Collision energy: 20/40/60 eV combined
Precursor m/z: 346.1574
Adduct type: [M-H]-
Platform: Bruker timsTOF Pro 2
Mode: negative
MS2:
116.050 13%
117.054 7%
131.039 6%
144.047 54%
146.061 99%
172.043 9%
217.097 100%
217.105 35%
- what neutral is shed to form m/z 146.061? C12H12N2O
- Anyone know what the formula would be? C21H21N3O2
- RDB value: 13
- Elucidated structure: CCN(Cc1c[nH]c2ccccc12)C(=O)CC1C(=O)Nc2ccccc21
- Title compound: N-ethyl-N-[(1H-indol-3-yl)methyl]-2-(2-oxo-2,3-dihydro-1H-indol-3-yl)acetamide
